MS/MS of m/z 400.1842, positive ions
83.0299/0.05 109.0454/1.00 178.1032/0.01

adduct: [M+H]+
candidate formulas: C22H23F2N3O2 (+2.7 ppm), C16H34ClN3O2S2 (-2.9 ppm), C12H27FN7O5P (-6.5 ppm); 93 CHNOPSFCl formulas within 10 ppm
formula: C22H23F2N3O2
smiles: C1COCCC1N(Cc1ccc(F)cc1)Cc1nc(Cc2ccc(F)cc2)no1
instrument: Bruker timsTOF Pro 2
collision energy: 60 eV
ccs: 190.5
